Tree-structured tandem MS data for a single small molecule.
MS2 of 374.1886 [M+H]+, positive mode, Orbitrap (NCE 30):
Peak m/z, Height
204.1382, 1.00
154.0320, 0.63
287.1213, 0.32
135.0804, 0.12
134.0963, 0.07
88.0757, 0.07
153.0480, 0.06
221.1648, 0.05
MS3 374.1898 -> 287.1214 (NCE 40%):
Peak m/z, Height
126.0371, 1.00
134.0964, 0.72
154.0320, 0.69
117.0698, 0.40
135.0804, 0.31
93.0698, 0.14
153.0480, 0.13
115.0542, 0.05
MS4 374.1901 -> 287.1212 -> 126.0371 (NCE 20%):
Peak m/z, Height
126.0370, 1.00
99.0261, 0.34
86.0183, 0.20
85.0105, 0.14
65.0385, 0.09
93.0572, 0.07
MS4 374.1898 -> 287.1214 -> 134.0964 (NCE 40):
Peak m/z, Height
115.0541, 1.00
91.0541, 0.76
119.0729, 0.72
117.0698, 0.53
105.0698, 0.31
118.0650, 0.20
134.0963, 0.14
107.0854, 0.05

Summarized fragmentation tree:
C20H28N3O2S+ -(C4H9NO)-> C16H19N2OS+ -(C10H11NO)-> C6H8NS+
C20H28N3O2S+ -(C4H9NO)-> C16H19N2OS+ -(C7H7NOS)-> C9H12N+
- Give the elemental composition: C20H27N3O2S
- Top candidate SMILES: c1cc(C(CN2CCOCC2)NC(=O)Cc2nc(CC)cs2)ccc1C
